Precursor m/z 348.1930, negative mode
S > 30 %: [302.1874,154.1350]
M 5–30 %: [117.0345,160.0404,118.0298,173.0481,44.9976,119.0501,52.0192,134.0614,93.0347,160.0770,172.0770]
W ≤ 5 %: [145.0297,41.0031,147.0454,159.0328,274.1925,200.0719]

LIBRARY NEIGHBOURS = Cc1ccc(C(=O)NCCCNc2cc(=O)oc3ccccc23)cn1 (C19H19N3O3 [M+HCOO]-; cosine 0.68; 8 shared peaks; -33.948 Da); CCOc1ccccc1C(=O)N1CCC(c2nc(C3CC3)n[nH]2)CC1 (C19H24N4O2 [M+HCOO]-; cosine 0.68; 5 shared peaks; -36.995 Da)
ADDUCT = [M+HCOO]-
FORMULA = C17H25N3O2
NEUTRAL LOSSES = CH2O2 (formic acid from the adduct) to 302.1874
SMILES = CN(C)CCCNCCCNc1cc(=O)oc2ccccc12
INSTRUMENT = Orbitrap ID-X, MSn scans merged into one pseudo-MS2
COLLISION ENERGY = stepped or merged NCE 15/20/40/60
